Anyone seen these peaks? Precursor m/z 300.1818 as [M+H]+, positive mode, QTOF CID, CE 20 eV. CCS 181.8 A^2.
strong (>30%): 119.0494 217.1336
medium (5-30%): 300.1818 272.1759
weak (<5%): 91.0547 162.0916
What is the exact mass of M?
299.1746
Formula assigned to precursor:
C16H22N5O+
For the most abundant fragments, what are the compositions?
217.1336 C13H17N2O+, 119.0494 C8H7O+, 91.0547 C7H7+
Elemental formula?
C16H21N5O
From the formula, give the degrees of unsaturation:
9
Which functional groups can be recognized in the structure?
amide; tertiary amine; benzene ring; piperazine
Q: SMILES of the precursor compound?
Cc1ccc(C(=O)N2CCN(Cc3cnnn3C)CC2)cc1
